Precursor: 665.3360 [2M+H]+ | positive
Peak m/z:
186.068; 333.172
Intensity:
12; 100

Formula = C20H20N4O
Smiles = c1nn(-c2ccccn2)c(C)c1C(=O)N1Cc2ccccc2CC1C
Name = 3-methyl-2-[5-methyl-1-(pyridin-2-yl)-1H-pyrazole-4-carbonyl]-1,2,3,4-tetrahydroisoquinoline
Instrument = Bruker timsTOF Pro 2
Collision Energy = 40 eV
Ccs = 254.8
